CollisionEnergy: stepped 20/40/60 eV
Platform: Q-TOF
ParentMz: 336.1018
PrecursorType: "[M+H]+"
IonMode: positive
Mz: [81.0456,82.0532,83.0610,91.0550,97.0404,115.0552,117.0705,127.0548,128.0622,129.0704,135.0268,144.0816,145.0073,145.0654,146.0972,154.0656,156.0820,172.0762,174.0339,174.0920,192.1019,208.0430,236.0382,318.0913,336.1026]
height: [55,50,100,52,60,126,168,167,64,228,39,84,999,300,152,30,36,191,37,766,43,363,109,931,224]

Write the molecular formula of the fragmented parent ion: C15H18N3O4S+. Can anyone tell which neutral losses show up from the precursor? H2O (water) to 318.0913. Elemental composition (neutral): C15H17N3O4S. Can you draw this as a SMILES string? Cc1[nH]ncc1S(=O)(=O)N1CC(C(=O)O)C(c2ccccc2)C1.
